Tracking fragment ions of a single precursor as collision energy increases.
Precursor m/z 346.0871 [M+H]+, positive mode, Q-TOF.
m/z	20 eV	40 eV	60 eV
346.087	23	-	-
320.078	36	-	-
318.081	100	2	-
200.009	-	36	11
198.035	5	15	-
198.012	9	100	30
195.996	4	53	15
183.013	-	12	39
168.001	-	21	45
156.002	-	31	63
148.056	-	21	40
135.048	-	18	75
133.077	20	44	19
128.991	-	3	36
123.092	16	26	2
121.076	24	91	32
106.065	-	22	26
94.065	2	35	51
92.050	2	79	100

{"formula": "C16H13ClFN5O", "smiles": "CN(Cc1ccccn1)C(=O)c1cn(-c2cccc(Cl)c2F)nn1"}
